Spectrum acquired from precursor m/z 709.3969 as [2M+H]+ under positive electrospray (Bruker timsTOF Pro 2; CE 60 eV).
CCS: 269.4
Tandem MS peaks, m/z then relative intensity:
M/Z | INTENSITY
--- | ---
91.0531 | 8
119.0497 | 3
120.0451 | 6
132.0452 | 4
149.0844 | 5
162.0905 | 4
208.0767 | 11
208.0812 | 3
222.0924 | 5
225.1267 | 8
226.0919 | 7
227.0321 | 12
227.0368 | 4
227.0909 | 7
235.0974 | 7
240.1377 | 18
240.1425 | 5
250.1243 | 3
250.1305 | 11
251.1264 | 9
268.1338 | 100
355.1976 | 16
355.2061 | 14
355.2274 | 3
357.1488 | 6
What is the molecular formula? C21H26N2O3. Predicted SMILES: CCCOc1ccccc1NC(=O)c1ccc(CN2CCOCC2)cc1.
